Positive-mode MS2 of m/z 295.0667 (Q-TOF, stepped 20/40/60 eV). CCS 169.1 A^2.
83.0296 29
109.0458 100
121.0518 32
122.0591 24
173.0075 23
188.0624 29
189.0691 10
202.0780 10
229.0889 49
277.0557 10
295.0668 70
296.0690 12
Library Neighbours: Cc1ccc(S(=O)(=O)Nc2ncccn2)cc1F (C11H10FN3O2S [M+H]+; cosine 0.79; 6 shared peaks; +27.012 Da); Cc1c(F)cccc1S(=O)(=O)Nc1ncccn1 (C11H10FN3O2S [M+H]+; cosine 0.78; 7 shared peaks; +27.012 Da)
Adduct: [M+H]+
Formula: C12H11FN4O2S
Precursor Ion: C12H12FN4O2S+
Diagnostic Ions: 109.0458 = fluorobenzyl
Groups: nitrile; sulfonamide; benzene ring; pyrazole; aryl fluoride
Smiles: Cc1n[nH]c(NS(=O)(=O)c2ccc(C)c(F)c2)c1C#N
